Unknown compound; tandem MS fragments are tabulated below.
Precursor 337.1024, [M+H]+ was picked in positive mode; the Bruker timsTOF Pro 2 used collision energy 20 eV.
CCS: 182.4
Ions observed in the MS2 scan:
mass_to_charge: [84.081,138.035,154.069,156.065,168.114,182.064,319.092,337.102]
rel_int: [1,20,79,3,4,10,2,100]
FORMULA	C16H17FN2O3S
SMILES	CC(C)(C)c1nc(CC(=O)Nc2cc(C(=O)O)ccc2F)cs1
